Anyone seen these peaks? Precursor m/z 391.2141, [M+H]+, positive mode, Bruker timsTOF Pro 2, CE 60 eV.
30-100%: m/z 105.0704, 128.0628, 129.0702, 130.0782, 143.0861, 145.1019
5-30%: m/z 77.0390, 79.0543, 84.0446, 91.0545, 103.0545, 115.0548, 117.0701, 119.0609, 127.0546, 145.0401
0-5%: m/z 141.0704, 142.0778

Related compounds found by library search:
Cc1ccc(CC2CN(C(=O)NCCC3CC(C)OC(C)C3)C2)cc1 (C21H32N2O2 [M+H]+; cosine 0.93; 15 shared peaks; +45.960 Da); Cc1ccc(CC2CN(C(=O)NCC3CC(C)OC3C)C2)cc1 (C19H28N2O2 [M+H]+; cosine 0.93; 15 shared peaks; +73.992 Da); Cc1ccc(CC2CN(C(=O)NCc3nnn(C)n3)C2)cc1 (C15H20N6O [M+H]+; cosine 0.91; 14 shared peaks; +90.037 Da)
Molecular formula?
C23H26N4O2
Suggested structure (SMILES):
Cc1ccc(CC2CN(C(=O)NCC(C)c3nc(-c4ccccc4)no3)C2)cc1
